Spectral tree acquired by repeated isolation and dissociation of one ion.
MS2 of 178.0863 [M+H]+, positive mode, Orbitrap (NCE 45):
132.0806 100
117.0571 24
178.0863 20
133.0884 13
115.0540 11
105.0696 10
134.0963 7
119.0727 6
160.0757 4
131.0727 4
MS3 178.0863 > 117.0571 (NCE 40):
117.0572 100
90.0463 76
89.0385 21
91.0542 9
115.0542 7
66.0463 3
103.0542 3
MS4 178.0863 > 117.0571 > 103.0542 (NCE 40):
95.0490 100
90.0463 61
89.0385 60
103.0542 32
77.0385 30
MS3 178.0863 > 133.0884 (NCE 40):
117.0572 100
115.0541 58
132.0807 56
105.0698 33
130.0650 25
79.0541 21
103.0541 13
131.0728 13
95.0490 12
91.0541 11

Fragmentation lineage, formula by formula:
C10H12NO2+ -(C2H5O2)-> C8H7N+ -(N)-> C8H7+
C10H12NO2+ -(CHO2)-> C9H11N+
formula: C10H11NO2
smiles: O=C(O)Cc1ccc2c(c1)NCC2
